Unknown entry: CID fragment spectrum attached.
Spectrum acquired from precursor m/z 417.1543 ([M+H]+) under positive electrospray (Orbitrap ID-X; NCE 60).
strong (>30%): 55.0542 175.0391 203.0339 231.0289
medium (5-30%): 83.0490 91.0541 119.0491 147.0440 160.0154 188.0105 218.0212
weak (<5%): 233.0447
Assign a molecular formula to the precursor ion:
C22H25O8+
Fragment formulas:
231.0289 C12H7O5+, 203.0339 C11H7O4+, 175.0391 C10H7O3+, 83.0490 C5H7O+, 55.0542 C4H7+
What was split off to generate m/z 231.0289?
C10H18O3
What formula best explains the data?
C22H24O8
What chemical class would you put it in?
Coumarins and derivatives / Furanocoumarins
What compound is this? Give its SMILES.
CC=C(C)C(=O)OC(COc1c2occc2c(OC)c2ccc(=O)oc12)C(C)(C)O
What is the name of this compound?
[3-Hydroxy-1-(4-methoxy-7-oxofuro[3,2-g]chromen-9-yl)oxy-3-methylbutan-2-yl] (E)-2-methylbut-2-enoate
